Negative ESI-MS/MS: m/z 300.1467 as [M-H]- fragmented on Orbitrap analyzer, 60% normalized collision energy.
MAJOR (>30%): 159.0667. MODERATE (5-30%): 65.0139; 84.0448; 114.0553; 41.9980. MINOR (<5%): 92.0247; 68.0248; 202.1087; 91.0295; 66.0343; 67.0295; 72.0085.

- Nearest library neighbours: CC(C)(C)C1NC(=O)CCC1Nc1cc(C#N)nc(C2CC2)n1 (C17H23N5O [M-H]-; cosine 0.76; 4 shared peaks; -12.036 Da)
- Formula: C15H19N5O2
- Interpreted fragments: 84.0448 C4H6NO-; 65.0139 C3HN2-; 41.9980 CNO-
- SMILES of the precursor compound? O=C(NCCNc1cc(-n2cccc2)ncn1)C1CCCO1
